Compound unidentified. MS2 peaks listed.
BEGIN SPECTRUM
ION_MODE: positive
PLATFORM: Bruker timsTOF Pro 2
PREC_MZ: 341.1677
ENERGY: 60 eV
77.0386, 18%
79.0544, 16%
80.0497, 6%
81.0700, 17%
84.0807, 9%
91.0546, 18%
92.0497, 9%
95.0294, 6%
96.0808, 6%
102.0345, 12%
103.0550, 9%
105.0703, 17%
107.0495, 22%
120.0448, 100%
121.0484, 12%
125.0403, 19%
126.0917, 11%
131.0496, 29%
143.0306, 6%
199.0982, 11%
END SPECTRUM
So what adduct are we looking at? [M+H]+. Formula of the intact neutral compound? C17H22F2N2O3. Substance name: 2-{1-[2-(2-ethoxyphenyl)-2,2-difluoroacetyl]piperidin-3-yl}acetamide. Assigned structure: CCOc1ccccc1C(F)(F)C(=O)N1CCCC(CC(N)=O)C1.
